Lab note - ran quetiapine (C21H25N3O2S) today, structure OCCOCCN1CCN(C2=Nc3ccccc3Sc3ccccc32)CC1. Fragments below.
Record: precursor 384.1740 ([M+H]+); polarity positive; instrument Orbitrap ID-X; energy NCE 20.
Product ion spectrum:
BEGIN PEAKS
158.118  9 <C8H16NO2+>,
253.079  100 <C15H13N2S+>,
279.095  8 <C17H15N2S+>,
384.174  58 <C21H26N3O2S+>
END PEAKS
